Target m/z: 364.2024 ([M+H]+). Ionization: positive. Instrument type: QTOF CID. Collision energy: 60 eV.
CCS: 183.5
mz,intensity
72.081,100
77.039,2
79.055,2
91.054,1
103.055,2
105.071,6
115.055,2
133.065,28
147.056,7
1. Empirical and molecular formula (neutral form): C22H25N3O2
2. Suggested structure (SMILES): CCN(CCCc1ccc2c(c1)CCO2)Cc1nc2ccccc2c(=O)[nH]1
